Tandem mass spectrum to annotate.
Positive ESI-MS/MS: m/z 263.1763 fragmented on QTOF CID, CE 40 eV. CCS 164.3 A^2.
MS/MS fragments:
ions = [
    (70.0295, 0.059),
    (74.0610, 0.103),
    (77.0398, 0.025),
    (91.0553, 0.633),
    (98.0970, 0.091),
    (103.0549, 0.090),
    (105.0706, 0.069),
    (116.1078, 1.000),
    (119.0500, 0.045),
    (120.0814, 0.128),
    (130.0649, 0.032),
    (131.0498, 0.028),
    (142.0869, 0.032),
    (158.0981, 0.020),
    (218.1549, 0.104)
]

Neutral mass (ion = [M+H]+): 263.1763 - 1.0073 = 262.1690 Da.
8 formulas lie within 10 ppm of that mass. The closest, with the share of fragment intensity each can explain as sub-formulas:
C12H23FN2O3 -0.9 ppm, 58%
C15H22N2O2 +3.4 ppm, 99%
C10H23ClN6 +6.7 ppm, 7%
C8H19FN8O +9.3 ppm, 59%
C12H26N2O2S -9.4 ppm, 52%
Fragment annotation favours C15H22N2O2, with a +3.4 ppm error and RDBE of 6.
Assign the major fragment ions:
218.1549 C14H20NO+, loss of formamide (or NH3 + CO) (CH3NO)
120.0814 C8H10N+, loss of C7H13NO2
116.1078 C6H14NO+, loss of C9H9NO
105.0706 C8H9+, loss of C7H14N2O2
103.0549 C8H7+, loss of C7H16N2O2
98.0970 C6H12N+, loss of C9H11NO2
91.0553 C7H7+, loss of C8H16N2O2; benzyl/tropylium
74.0610 C3H8NO+, loss of C12H15NO
70.0295 C3H4NO+, loss of C12H19NO
Substructure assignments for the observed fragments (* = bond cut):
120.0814 *C(CN)c1ccccc1
116.1078 *N1CCOC(CC)C1
105.0706 *CC(*)c1ccccc1
103.0549 *CC(*)c1ccccc1
Solution: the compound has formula C15H22N2O2 and SMILES C1C(CC)OCCN1C(=O)C(CN)c1ccccc1.
